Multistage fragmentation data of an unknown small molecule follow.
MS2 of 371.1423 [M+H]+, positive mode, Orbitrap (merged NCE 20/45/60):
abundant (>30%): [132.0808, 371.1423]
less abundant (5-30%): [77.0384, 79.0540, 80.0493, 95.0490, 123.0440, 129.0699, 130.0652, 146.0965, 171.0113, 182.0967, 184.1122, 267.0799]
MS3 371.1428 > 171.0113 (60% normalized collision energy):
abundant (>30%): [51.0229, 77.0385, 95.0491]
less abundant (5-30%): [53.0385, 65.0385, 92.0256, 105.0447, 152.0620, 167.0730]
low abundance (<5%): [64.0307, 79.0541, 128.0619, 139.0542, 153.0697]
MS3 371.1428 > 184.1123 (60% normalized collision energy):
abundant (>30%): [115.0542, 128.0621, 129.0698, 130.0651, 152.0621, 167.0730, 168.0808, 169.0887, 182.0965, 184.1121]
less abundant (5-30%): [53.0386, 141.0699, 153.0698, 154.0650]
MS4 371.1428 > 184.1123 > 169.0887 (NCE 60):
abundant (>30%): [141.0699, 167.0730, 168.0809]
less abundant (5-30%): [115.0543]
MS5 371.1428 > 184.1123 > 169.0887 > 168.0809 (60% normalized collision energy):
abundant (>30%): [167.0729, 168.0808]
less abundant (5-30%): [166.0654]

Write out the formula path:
C20H23N2O3S+ -(C13H16N2)-> C7H7O3S+
C20H23N2O3S+ -(C7H9NO3S)-> C13H14N+ -(CH3)-> C12H11N+ -(H)-> C12H10N+
1. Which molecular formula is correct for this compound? C20H22N2O3S
2. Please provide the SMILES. COc1ccccc1S(=O)(=O)NCC#CCN1CCc2ccccc2C1
